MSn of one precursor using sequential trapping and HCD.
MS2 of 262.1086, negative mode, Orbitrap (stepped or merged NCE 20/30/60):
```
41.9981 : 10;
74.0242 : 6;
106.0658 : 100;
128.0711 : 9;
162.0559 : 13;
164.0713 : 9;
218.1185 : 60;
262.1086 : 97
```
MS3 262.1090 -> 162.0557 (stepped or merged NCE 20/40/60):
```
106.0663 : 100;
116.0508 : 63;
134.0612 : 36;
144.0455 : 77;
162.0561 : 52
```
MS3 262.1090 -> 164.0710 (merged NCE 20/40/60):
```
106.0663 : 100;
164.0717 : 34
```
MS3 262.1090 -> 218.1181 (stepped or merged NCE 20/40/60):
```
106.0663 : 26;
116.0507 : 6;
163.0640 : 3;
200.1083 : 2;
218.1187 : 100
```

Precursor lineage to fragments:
C14H16NO4- -(C5H8O2)-> C9H8NO2-
C14H16NO4- -(C5H6O2)-> C9H10NO2-
C14H16NO4- -(CO2)-> C13H16NO2-
ADDUCT: [M-H]-
FORMULA: C14H17NO4
SMILES: Cc1ccc(C(=O)O)cc1NC(=O)COCC1CC1
